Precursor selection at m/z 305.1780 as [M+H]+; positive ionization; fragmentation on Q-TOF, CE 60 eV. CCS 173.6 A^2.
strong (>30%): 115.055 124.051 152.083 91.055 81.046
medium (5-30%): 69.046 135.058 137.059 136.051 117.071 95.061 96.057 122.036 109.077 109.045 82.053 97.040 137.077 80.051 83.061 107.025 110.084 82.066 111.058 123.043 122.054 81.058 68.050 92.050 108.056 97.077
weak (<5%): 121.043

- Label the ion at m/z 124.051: C5H6N3O+
- Class-specific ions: 109.045 = fluorobenzyl; 91.055 = benzyl/tropylium
- Which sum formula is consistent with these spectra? C16H21FN4O
- SMILES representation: CCc1nn(C)cc1NC(=O)NC(C)c1ccc(C)c(F)c1
- Compound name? 3-(3-ethyl-1-methyl-1H-pyrazol-4-yl)-1-[(1R)-1-(3-fluoro-4-methylphenyl)ethyl]urea
